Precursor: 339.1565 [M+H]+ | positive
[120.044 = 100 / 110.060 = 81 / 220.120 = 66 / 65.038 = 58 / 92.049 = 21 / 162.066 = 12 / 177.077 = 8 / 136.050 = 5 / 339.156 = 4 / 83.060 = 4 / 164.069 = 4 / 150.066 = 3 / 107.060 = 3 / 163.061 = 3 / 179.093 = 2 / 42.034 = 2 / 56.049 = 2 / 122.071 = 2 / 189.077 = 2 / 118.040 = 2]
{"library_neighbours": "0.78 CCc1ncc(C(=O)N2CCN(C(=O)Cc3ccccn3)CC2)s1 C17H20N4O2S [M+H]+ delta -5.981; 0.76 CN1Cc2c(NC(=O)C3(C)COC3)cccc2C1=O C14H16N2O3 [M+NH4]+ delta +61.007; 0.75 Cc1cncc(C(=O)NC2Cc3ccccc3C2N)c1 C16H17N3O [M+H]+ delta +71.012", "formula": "C17H18N6O2", "groups": "amide; pyridine; piperazine; pyrimidine", "smiles": "Cc1noc2ncnc(N3CCN(C(=O)Cc4ccccn4)CC3)c12", "instrument": "Orbitrap ID-X, MSn scans merged into one pseudo-MS2", "collision_energy": "stepped or merged NCE 20/30/40/60"}
